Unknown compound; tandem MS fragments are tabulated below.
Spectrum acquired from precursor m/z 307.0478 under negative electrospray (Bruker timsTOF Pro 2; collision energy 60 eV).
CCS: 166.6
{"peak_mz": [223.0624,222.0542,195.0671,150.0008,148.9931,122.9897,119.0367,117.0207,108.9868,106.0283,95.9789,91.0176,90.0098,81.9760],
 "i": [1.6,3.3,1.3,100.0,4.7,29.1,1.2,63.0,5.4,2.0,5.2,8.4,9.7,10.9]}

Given [M-H]-, one obtains M = 307.0478 + 1.0073 = 308.0551 Da.
Of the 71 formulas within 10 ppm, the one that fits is C13H10F2N4OS (+2.4 ppm, RDBE 10).
Explained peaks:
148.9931 C5HN4S-, loss of C8H8F2O
117.0207 C5HN4-, loss of C8H8F2OS
91.0176 C6H3O-, loss of C7H6F2N4S
Suggested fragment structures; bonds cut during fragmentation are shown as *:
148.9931 *Sc1ncnc2[nH]cnc12
117.0207 *c1ncnc2[nH]cnc12
91.0176 *Oc1ccc(*)cc1
Structure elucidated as FC(F)Oc1ccc(CSc2ncnc3[nH]cnc23)cc1; its formula is C13H10F2N4OS.
